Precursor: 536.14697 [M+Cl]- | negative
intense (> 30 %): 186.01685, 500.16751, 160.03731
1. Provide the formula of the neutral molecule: C28H22F3N5O
2. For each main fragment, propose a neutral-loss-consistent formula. 186.01685 C8H3F3NO-; 160.03731 C7H5F3N-
3. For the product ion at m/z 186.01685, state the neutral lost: C20H19ClN4
4. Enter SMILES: Cc1ccc(C(=O)Nc2cccc(C(F)(F)F)c2)cc1-c1ccc2c(-c3cnn(C4CC4)c3)n[nH]c2c1
5. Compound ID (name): FGFR1/DDR2 inhibitor 1
6. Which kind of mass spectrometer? Orbitrap ID-X
7. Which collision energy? NCE 60
